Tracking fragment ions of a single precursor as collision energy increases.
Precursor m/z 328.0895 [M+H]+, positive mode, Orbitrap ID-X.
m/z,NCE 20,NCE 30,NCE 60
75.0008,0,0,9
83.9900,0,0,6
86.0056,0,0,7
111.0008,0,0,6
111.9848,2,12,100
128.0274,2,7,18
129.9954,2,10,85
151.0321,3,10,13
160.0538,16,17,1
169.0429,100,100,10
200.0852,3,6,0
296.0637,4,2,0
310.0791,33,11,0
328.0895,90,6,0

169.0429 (C7H9N2OS+) is most intense at low collision energy but is overtaken by 111.9848 (C4H2NOS+) at high collision energy.
Q: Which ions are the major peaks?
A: 310.0791 C12H16N5OS2+, 169.0429 C7H9N2OS+, 160.0538 C5H10N3OS+, 151.0321 C7H7N2S+, 128.0274 C4H6N3S+, 111.9848 C4H2NOS+
Q: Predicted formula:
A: C12H17N5O2S2
Q: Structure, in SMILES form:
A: COCCc1nsc(NC(C)CNC(=O)c2ccsn2)n1
